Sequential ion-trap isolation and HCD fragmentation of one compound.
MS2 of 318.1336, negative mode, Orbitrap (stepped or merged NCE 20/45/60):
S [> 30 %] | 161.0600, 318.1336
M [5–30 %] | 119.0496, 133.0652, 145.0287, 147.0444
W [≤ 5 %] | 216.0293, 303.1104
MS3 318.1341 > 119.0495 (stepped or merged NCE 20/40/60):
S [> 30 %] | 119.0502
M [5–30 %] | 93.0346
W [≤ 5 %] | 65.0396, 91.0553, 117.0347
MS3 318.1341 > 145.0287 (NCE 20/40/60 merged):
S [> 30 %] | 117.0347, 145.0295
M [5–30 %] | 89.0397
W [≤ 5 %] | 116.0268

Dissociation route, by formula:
C17H20NO5- -(C9H13NO4)-> C8H7O-
C17H20NO5- -(C8H15NO3)-> C9H5O2-
Q: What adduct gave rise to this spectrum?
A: [M-H]-
Q: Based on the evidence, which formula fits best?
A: C17H21NO5
Q: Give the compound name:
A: 4-acetyl-1-(3-ethoxypropyl)-3-hydroxy-5-(4-hydroxyphenyl)-1,5-dihydro-2H-pyrrol-2-one
Q: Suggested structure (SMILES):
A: CCOCCCN1C(=O)C(O)=C(C(C)=O)C1c1ccc(O)cc1
